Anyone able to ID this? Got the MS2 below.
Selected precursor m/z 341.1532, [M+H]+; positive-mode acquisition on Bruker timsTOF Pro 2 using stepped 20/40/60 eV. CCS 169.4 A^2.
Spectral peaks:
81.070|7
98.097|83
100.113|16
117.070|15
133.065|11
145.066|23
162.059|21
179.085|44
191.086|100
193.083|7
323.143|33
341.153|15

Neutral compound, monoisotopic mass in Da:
340.1457
Major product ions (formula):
323.143 C16H23N2O3S+, 162.059 C6H12NO2S+, 145.066 C10H9O+, 133.065 C9H9O+, 117.070 C9H9+, 100.113 C6H14N+, 98.097 C6H12N+, 81.070 C6H9+
Ion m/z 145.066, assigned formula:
C10H9O+
Determine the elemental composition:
C16H24N2O4S
Top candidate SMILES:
CC1CCCCN1S(=O)(=O)NCC(Cc1ccccc1)C(=O)O
